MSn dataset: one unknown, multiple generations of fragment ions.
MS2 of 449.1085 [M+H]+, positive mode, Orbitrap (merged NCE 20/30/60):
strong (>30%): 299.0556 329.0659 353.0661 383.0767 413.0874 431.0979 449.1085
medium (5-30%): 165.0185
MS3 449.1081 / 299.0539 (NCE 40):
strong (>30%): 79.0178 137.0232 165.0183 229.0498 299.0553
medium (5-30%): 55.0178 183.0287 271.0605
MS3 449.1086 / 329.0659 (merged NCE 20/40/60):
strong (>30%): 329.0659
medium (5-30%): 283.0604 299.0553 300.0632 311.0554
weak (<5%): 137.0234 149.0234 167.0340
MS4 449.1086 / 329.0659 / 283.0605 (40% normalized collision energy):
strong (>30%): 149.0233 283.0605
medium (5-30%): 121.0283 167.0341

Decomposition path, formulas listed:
C21H21O11+, minus C5H10O5 gives C16H11O6+
C21H21O11+, minus C4H8O4 gives C17H13O7+, minus CH2O2 gives C16H11O5+
{"formula": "C21H20O11", "class": "Flavonoid glycosides", "np_class": "Shikimates and Phenylpropanoids; Flavonoids", "smiles": "O=c1cc(-c2ccc(O)c(O)c2)oc2c(C3OC(CO)C(O)C(O)C3O)c(O)cc(O)c12", "name": "Orientin"}
